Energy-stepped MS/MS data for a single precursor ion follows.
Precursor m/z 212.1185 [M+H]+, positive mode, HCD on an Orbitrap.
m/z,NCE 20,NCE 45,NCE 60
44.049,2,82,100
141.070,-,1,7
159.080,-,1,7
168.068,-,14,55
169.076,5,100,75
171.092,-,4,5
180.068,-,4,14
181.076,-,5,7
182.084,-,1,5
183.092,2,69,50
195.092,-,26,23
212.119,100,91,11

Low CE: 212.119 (C13H14N3+) most intense. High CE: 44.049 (C2H6N+) most intense.
Q: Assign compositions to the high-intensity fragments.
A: 195.092 C13H11N2+; 183.092 C12H11N2+; 180.068 C12H8N2+; 169.076 C11H9N2+; 168.068 C11H8N2+; 44.049 C2H6N+
Q: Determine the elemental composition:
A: C13H13N3
Q: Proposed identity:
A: Varenicline
Q: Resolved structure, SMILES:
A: c1cnc2cc3c(cc2n1)C1CNCC3C1
